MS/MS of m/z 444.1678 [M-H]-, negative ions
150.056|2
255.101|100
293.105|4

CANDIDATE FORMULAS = C24H23N5O4 (+0.2 ppm), C16H28Cl2F3N7 (+3.5 ppm), C20H31NO8S (-4.4 ppm), C11H27F4N7O5S (+4.6 ppm); 87 CHNOPSFCl formulas within 5 ppm
FORMULA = C24H23N5O4
SMILES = COc1ccc(-c2nnc(COc3ccc(NC(=O)c4n[nH]c5c4CCCC5)cc3)o2)cc1
INSTRUMENT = Orbitrap ID-X
COLLISION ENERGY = 30% (normalized)
